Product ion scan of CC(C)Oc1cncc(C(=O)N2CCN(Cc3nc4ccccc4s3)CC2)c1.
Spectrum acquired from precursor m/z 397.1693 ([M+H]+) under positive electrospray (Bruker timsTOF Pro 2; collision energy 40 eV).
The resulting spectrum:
94.030 12
98.085 3
122.024 48
136.076 3
148.022 23
164.071 84
165.068 27
191.083 9
207.114 20
220.109 57
233.129 6
262.156 100
